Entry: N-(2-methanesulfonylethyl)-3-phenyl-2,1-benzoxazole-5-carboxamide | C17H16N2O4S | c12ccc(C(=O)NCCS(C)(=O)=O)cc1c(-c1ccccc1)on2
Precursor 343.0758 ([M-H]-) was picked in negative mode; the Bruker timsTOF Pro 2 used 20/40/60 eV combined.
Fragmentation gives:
(63.9633, 0.30) <O2S->, (77.9780, 0.05) <CH2O2S->, (78.9864, 1.00) <CH3O2S->, (93.0023, 0.26) <C2H5O2S->, (153.0347, 0.07), (193.0535, 0.04),
(194.0604, 0.12) <C13H8NO->, (237.0672, 0.25) <C14H9N2O2->, (263.0829, 0.11) <C16H11N2O2->, (343.0765, 0.61) <C17H15N2O4S->
CCS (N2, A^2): 184.7
